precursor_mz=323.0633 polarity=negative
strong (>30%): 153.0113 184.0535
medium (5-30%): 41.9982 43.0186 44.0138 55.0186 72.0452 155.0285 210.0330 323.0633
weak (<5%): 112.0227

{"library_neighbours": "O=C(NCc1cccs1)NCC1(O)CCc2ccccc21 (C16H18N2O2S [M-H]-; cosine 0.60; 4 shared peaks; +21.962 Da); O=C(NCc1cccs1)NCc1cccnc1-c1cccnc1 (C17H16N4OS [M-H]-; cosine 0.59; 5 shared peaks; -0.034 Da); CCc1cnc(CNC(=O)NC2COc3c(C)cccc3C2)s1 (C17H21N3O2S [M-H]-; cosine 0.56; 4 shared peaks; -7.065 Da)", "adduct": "[M-H]-", "formula": "C15H17ClN2O2S", "precursor_ion": "C15H16ClN2O2S-", "rdbe": "8", "smiles": "O=C(NCCC(O)c1cccc(Cl)c1)NCc1cccs1", "instrument": "Orbitrap ID-X", "collision_energy": "20% (normalized)"}
